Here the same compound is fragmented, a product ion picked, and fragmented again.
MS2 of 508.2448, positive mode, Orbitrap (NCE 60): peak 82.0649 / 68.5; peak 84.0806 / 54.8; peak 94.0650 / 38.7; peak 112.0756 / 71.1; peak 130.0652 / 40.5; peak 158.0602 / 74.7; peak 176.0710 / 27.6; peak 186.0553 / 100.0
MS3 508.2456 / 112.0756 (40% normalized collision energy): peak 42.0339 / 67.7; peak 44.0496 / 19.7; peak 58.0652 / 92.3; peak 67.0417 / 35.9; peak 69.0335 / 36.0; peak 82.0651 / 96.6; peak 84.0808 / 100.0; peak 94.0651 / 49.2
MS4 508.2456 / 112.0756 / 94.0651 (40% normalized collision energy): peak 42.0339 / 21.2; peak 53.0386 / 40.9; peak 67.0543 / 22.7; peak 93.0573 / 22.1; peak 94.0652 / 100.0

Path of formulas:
C29H30N7O2+, minus C23H20N6O gives C6H10NO+, minus H2O gives C6H8N+
adduct	[M+H]+
formula	C29H29N7O2
smiles	Cc1cc(NC(=O)c2cccc(NC(=O)C=CCN(C)C)c2)ccc1Nc1nccc(-c2cccnc2)n1
name	JNK-IN-8
